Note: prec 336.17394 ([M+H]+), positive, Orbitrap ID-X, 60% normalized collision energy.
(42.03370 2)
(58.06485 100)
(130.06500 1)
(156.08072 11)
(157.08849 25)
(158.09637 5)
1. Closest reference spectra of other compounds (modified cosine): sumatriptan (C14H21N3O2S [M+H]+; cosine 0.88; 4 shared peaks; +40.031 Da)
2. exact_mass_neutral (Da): 335.1667
3. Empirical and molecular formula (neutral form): C17H25N3O2S
4. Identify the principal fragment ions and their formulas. 158.09637 C11H12N+; 157.08849 C11H11N+; 156.08072 C11H10N+; 58.06485 C3H8N+
5. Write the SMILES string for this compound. CN(C)CCc1c[nH]c2ccc(CS(=O)(=O)N3CCCC3)cc12
6. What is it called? Almotriptan
